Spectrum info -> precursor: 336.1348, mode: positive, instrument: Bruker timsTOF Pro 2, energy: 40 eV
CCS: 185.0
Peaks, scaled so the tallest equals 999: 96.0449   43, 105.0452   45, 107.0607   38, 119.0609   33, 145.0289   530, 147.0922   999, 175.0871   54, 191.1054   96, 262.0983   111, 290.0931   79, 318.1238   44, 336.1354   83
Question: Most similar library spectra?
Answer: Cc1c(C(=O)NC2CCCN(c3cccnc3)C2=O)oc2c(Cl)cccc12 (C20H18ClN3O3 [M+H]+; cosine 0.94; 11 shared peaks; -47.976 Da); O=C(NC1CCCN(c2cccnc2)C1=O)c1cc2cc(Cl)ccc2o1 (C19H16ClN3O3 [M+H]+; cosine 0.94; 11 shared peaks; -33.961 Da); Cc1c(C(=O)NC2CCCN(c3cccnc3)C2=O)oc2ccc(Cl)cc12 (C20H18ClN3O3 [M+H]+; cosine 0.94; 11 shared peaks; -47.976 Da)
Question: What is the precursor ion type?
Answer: [M+H]+
Question: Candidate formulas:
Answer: C19H17N3O3 (+1.6 ppm), C9H15F2N9O3 (+2.8 ppm), C9H24ClFN5O3P (-4.2 ppm), C11H22ClN7OS (-5.9 ppm); 58 CHNOPSFCl formulas within 10 ppm
Question: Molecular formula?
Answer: C19H17N3O3
Question: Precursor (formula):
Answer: C19H18N3O3+
Question: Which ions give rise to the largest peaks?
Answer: 262.0983 C16H12N3O+, 147.0922 C9H11N2+, 145.0289 C9H5O2+
Question: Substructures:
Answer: amide; lactam; benzene ring; pyridine; furan
Question: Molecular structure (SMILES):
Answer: C(=O)(NC1CCCN(c2cccnc2)C1=O)c1cc2ccccc2o1
